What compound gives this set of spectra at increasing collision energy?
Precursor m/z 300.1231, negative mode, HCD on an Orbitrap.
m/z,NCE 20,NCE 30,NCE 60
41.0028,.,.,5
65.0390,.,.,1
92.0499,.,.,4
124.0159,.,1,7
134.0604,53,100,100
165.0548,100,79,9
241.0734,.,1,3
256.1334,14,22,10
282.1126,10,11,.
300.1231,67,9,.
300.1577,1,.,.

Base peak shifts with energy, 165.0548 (C9H9O3-) first, then 134.0604 (C8H8NO-) at the top of the ramp.
Q: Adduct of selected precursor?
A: [M-H]-
Q: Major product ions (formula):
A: 282.1126 C17H16NO3-; 256.1334 C16H18NO2-; 165.0548 C9H9O3-; 134.0604 C8H8NO-
Q: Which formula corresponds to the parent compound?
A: C17H19NO4
Q: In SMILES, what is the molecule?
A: CC(=O)c1cccc(NC(=O)C2C3CCC(C3)C2C(=O)O)c1
